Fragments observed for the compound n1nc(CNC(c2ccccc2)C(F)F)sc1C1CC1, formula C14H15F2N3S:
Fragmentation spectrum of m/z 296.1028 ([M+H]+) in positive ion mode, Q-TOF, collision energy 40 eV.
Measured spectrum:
68.0503 4
85.0116 4
91.0549 45
100.0223 6
127.0330 99
139.0331 2
141.0516 100
170.0781 3
